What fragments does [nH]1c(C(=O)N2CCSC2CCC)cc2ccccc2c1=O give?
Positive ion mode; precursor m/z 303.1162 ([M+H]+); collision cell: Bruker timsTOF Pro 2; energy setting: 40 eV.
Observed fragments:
{"masses": [81.071, 85.010, 87.026, 89.038, 115.059, 144.045, 162.056, 171.056, 172.041, 215.079, 215.084], "heights": [4.3, 2.6, 5.8, 9.4, 4.2, 100.0, 2.8, 38.1, 12.1, 3.5, 6.9], "label": ["C6H9+", "C4H5S+", "C4H7S+", "", "C6H11S+", "C9H6NO+", "", "C10H7N2O+", "C10H6NO2+", "", ""]}
CCS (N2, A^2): 168.7
